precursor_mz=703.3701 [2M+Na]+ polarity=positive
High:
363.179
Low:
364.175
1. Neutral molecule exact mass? 340.1899
2. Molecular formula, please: C19H24N4O2
3. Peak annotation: 363.179 C19H24N4NaO2+
4. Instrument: Bruker timsTOF Pro 2
5. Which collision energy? 40 eV
6. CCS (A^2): 262.9
